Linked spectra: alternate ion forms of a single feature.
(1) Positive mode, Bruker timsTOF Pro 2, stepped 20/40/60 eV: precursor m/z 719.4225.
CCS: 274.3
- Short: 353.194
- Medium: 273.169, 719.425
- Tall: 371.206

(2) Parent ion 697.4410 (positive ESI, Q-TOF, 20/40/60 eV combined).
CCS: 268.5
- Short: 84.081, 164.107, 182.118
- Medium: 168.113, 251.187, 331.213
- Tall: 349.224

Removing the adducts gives 348.2166 from 719.4225 as [2M+Na]+; 348.2169 from 697.4410 as [2M+H]+.
Q: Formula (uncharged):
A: C18H28N4O3
Q: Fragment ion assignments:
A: from the [2M+Na]+ precursor, 371.206 C18H28N4NaO3+; 353.194 C18H26N4NaO2+; 273.169 C13H22N4NaO+
Q: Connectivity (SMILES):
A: CC(C)N(C)c1cnn(C2CCCN(C(=O)C3(O)CCC3)C2)c(=O)c1
Q: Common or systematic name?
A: 2-[1-(1-hydroxycyclobutanecarbonyl)piperidin-3-yl]-5-[methyl(propan-2-yl)amino]-2,3-dihydropyridazin-3-one
